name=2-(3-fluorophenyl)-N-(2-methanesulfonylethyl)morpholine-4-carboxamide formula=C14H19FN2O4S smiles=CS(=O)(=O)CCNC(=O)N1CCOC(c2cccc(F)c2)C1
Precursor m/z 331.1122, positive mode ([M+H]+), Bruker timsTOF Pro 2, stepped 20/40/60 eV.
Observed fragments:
m/z | int
:--- | :---
70.029 | 13
72.045 | 9
98.072 | 5
103.055 | 6
109.045 | 13
118.065 | 6
123.061 | 5
124.044 | 9
127.054 | 5
136.056 | 8
137.064 | 6
138.072 | 7
146.046 | 9
147.060 | 6
148.058 | 5
162.072 | 4
164.088 | 12
182.098 | 100
208.077 | 24
331.112 | 42
CCS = 174.6
